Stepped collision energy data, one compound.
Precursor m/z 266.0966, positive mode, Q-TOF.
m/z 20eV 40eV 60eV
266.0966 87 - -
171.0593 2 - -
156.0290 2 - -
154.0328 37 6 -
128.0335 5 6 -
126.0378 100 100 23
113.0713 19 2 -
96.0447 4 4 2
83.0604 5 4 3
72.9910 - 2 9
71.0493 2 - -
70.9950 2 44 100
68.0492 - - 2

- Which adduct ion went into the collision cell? [M+H]+
- Fragment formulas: 126.0378 C6H8NS+, 113.0713 C5H9N2O+
- Identify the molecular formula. C12H15N3O2S
- Deduced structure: CCc1nc(Cc2nc(C3CCOC3)no2)cs1
